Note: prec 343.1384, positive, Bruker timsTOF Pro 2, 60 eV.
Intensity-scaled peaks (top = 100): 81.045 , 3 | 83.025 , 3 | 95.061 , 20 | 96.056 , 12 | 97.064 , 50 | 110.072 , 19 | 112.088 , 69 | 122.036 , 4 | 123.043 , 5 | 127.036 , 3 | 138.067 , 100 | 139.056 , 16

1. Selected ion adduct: [M+H]+
2. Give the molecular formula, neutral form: C15H17F3N4O2
3. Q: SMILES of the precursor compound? COc1ccc(C(NC(=O)Nc2cc(C)nn2C)C(F)F)cc1F
